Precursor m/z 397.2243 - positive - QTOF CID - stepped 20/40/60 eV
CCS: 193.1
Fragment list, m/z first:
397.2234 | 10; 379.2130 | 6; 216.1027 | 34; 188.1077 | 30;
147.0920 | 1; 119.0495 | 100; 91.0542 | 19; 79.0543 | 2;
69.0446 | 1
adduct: [M+H]+
precursor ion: C22H29N4O3+
formula: C22H28N4O3
rdbe: 11
smiles: Cc1cccc(C(=O)N2CCCC2C(=O)NC2CC(Cn3cccn3)CC2O)c1
